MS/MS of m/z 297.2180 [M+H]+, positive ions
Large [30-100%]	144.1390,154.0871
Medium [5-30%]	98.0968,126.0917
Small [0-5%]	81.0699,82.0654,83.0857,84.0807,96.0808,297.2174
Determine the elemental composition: C16H28N2O3
What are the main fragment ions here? 154.0871 C8H12NO2+; 144.1390 C8H18NO+; 126.0917 C7H12NO+; 98.0968 C6H12N+; 83.0857 C6H11+
Neutral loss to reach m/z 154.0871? C8H17NO
What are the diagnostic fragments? 84.0807 = tetrahydropyridinium (piperidine type)
Tentative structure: O=C1NCCCCC1CC(=O)N1CCC(CCCO)CC1
What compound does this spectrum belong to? 3-{2-[4-(3-hydroxypropyl)piperidin-1-yl]-2-oxoethyl}azepan-2-one
Which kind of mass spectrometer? Bruker timsTOF Pro 2
CE: 20/40/60 eV combined
CCS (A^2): 175.5
